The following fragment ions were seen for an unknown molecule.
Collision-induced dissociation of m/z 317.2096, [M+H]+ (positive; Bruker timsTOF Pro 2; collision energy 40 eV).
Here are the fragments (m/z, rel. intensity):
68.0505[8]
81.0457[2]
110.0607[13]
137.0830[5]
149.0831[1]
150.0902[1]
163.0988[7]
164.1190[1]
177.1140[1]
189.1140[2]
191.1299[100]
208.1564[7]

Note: [M+H]+ assumed; M = 317.2096 - 1.0073 = 316.2023 Da.
The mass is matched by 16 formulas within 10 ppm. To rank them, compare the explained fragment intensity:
C16H24N6O +3.7 ppm, 100%
C13H25FN6O2 +0.1 ppm, 98%
C17H29FO4 -8.4 ppm, 70%
C14H29N4O2P -1.5 ppm, 31%
Note: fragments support C16H24N6O best. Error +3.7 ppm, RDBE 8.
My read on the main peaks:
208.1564 C10H18N5+, loss of C6H7NO
191.1299 C10H15N4+, loss of C6H10N2O
163.0988 C8H11N4+, loss of C8H14N2O
110.0607 C6H8NO+, loss of C10H17N5
68.0505 C4H6N+, loss of C12H19N5O
Which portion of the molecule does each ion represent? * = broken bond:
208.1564 *NCC1CCCN1c1cc(NC)ncn1
191.1299 *CC1CCCN1c1cc(NC)ncn1
110.0607 *Cc1c(C)noc1C
68.0505 *C1CCCN1*
The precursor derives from 6-[2-({[(3,5-dimethyl-1,2-oxazol-4-yl)methyl]amino}methyl)pyrrolidin-1-yl]-N-methylpyrimidin-4-amine (C16H24N6O), SMILES CNc1cc(N2CCCC2CNCc2c(C)noc2C)ncn1.
